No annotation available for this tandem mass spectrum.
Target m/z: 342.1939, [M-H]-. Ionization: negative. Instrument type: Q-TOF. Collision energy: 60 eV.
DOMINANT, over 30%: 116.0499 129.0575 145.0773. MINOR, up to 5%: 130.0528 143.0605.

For [M-H]- the neutral molecule weighs 342.1939 + 1.0073 = 343.2012.
Mass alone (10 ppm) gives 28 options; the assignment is C18H25N5O2, error +1.0 ppm, RDBE 9.
Formulas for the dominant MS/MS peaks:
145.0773 C9H9N2-, loss of C9H15N3O2
143.0605 C9H7N2-, loss of C9H17N3O2
129.0575 C9H7N-, loss of C9H17N4O2
116.0499 C8H6N-, loss of C10H18N4O2
Fragmentation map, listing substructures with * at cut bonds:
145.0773 *NCc1cc2ccccc2[nH]1
143.0605 *NCc1cc2ccccc2[nH]1
129.0575 *Cc1cc2ccccc2[nH]1
116.0499 *c1cc2ccccc2[nH]1
Answer: 2-[4-({[(1H-indol-2-yl)methyl]carbamoyl}amino)piperidin-1-yl]-N-methylacetamide; C18H25N5O2; C(C(=O)NC)N1CCC(NC(=O)NCc2cc3ccccc3[nH]2)CC1
